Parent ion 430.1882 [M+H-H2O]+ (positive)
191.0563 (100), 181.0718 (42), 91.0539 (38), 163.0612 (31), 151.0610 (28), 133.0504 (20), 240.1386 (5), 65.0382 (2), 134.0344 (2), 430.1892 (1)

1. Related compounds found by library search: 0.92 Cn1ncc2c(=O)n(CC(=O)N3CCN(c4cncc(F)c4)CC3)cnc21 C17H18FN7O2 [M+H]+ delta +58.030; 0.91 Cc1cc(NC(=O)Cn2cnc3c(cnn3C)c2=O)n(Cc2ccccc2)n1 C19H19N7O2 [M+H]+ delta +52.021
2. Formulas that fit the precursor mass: C20H32F2N3O2PS (-1.3 ppm), C24H25N5O4 (+1.9 ppm), C23H36Cl2FNS (-3.3 ppm), C16H30ClN9O2S (-3.8 ppm); 77 CHNOPSFCl formulas within 5 ppm
3. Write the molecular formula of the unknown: C24H25N5O4
4. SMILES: COc1cccc(C(O)CN(Cc2ccccc2)C(=O)Cn2cnc3c(cnn3C)c2=O)c1
5. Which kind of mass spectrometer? Orbitrap ID-X
6. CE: merged NCE 20/30/60
